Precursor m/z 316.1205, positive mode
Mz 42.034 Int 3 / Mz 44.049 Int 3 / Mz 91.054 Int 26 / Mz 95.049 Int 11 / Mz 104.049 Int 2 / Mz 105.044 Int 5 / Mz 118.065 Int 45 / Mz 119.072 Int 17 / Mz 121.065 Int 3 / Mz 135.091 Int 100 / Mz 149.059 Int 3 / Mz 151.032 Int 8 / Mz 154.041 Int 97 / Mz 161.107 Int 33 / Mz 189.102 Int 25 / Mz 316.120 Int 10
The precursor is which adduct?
[M+H]+
What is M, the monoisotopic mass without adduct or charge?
315.1138
Give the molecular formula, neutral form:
C17H18ClN3O
Hydrogen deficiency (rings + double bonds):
10
Structure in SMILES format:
CC(=NNC(=O)C(C)Nc1cccc(Cl)c1)c1ccccc1
Instrument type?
Orbitrap ID-X
Which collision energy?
merged NCE 20/30/60
